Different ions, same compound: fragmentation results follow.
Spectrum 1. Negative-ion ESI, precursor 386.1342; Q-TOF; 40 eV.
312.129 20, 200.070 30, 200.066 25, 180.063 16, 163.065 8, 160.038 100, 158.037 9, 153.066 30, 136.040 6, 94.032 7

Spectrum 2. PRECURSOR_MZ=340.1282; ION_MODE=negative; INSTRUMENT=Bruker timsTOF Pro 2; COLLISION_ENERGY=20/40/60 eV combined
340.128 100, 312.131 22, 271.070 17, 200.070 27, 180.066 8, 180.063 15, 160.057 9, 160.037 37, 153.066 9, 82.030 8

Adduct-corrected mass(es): 341.1360 from 386.1342 as [M+HCOO]-, 341.1355 from 340.1282 as [M-H]-.
- State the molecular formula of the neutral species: C16H18F3N3O2
- Base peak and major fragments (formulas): from the [M-H]- precursor, 312.131 C15H17F3N3O-, 271.070 C12H10F3N2O2-, 200.070 C10H9F3N-, 180.063 C10H8F2N-, 160.037 C7H5F3N-
- Which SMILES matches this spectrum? O=C1CCC(C(=O)N2CCN(c3ccc(C(F)(F)F)cc3)CC2)N1
